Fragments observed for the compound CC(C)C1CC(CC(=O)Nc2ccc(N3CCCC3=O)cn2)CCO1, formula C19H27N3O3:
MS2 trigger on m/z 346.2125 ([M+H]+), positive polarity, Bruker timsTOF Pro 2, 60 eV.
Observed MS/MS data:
- tall [above 30% of base peak]: 161.072, 178.098
- medium [5-30%]: 122.073, 133.077, 204.077
- short [below 5%]: 79.055, 81.071, 95.061, 105.046, 106.066, 109.040, 109.103
